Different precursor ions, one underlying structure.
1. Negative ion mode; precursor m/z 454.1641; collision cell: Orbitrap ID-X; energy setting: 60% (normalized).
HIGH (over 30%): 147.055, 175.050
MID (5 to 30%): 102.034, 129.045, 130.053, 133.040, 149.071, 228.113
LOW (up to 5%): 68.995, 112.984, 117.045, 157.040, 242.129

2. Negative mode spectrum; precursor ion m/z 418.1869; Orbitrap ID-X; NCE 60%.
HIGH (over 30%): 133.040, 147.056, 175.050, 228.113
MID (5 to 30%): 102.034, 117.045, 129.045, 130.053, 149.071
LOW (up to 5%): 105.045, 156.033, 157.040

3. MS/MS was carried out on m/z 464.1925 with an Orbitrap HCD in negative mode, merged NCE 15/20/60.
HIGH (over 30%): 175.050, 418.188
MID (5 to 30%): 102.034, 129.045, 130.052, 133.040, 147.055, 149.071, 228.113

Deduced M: 419.1947 from 454.1641 as [M+Cl]-, 419.1942 from 418.1869 as [M-H]-, 419.1943 from 464.1925 as [M+HCOO]-.
Provide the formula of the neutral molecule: C23H25N5O3. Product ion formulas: from the [M+HCOO]- precursor, 228.113 C13H14N3O-; 175.050 C9H7N2O2-; 147.055 C8H7N2O-; 133.040 C7H5N2O-; 129.045 C8H5N2-. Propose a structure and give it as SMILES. CC(=O)Nc1ccc(NC(=O)Cn2nc(C(=O)N3CCCCC3)c3ccccc32)cc1. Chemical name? N-(4-ACETAMIDOPHENYL)-2-[3-(PIPERIDINE-1-CARBONYL)-1H-INDAZOL-1-YL]ACETAMIDE.
